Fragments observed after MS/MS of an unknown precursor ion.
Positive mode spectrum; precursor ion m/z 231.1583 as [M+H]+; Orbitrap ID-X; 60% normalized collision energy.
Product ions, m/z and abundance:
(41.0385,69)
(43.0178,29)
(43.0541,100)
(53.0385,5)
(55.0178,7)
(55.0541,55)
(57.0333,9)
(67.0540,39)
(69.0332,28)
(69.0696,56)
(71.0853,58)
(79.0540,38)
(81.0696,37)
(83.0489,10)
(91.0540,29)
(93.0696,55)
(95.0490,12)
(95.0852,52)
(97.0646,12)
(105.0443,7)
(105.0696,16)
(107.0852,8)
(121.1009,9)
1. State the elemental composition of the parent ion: C12H23O4+
2. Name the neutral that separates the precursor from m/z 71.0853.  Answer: C7H12O4
3. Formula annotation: C12H22O4
4. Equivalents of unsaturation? 2
5. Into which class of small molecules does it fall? Organoheterocyclic compounds > Oxolanes
6. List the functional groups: carboxylic acid; alcohol
7. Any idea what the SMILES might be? CCC(O)C(C)C1CCC(C(C)C(=O)O)O1
